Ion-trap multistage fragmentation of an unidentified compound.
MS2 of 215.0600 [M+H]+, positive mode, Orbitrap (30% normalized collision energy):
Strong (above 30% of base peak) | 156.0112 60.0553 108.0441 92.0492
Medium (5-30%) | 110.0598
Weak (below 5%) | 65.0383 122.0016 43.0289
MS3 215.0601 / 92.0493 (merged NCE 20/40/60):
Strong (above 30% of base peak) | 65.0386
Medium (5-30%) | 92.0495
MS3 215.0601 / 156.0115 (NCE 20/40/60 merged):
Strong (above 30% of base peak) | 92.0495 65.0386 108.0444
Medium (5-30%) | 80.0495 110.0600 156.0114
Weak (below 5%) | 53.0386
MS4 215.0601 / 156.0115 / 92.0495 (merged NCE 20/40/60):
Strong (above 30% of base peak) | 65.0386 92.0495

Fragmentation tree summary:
C7H11N4O2S+, minus CH5N3O2S gives C6H6N+
C7H11N4O2S+, minus CH5N3 gives C6H6NO2S+, minus O2S gives C6H6N+
FORMULA: C7H10N4O2S
NAME: sulfaguanidine
SMILES: NC(N)=NS(=O)(=O)c1ccc(N)cc1
